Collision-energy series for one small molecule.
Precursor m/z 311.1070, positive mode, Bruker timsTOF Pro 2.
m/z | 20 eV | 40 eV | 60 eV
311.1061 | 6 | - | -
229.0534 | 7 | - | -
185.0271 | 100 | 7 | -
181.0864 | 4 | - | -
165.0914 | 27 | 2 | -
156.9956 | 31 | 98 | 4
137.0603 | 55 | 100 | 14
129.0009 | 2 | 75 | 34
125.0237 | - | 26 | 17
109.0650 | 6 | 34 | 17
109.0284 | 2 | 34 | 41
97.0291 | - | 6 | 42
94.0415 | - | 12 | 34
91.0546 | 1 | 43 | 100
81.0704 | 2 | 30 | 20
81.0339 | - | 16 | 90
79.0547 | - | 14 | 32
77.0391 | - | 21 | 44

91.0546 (C7H7+) becomes the base peak at high energy, while 185.0271 (C8H9O3S+) holds that role at low energy.
{"adduct": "[M+H]+", "formula": "C14H18N2O4S", "smiles": "CCOc1ccc(OCC)c(S(=O)(=O)n2ccc(C)n2)c1"}
